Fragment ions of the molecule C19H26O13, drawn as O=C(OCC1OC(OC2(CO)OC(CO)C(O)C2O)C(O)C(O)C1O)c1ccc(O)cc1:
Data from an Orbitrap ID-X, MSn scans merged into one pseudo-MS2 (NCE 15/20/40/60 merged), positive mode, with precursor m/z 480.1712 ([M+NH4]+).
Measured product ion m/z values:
65.0386:32 69.0333:5 81.0334:4 85.0282:6 93.0335:3 95.0491:7 111.0441:6 121.0284:100 139.0390:16 265.0707:7 283.0814:63 301.0922:22
